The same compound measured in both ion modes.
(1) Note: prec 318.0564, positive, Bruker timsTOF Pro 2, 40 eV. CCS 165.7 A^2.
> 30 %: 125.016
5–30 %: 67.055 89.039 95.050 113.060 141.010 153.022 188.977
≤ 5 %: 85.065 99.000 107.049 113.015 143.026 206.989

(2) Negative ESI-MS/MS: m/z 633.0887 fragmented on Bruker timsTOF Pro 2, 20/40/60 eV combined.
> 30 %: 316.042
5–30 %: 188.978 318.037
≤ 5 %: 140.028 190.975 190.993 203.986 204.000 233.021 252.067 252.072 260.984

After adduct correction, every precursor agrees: 317.0491 from 318.0564 as [M+H]+, 317.0480 from 633.0887 as [2M-H]-.
Formula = C13H16ClNO4S
Fragments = from the [M+H]+ precursor, 188.977 C7H6ClO2S+; 125.016 C7H6Cl+; 113.060 C6H9O2+; 95.050 C6H7O+; 89.039 C7H5+
Smiles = C=C(C)CC(NS(=O)(=O)c1ccc(C)cc1Cl)C(=O)O
